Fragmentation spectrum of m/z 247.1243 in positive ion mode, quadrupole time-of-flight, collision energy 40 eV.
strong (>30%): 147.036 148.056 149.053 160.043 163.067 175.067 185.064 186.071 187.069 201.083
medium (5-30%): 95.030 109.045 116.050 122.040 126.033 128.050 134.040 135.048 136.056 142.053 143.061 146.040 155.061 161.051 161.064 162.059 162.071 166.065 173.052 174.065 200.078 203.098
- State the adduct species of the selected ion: [M+H]+
- What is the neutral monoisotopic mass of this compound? 246.1168
- State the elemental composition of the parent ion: C14H16FN2O+
- Based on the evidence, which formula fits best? C14H15FN2O
- Moieties: aniline nitrogen, nitrile, benzene ring, morpholine, aryl fluoride
- Canonical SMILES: N#Cc1c(F)cccc1N1CCOC2(CCC2)C1
